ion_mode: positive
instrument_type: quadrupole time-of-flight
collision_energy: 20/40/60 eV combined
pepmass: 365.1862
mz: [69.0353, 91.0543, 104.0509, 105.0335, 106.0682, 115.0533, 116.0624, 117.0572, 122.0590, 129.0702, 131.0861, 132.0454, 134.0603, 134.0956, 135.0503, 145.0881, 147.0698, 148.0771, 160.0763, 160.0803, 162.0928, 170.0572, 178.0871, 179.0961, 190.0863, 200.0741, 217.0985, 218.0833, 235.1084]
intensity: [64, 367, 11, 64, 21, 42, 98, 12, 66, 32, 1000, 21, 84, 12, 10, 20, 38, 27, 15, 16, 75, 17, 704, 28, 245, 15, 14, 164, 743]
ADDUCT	[M+H]+
FRAGMENTS	235.1084 C12H15N2O3+; 218.0833 C12H12NO3+; 190.0863 C11H12NO2+; 178.0871 C10H12NO2+; 134.0603 C8H8NO+; 131.0861 C10H11+; 116.0624 C9H8+; 91.0543 C7H7+
FORMULA	C22H24N2O3
RDBE	12
GROUPS	amide, lactam, benzene ring
SMILES	O=C(COc1cccc(N2CCCC2=O)c1)NC1CCCc2ccccc21
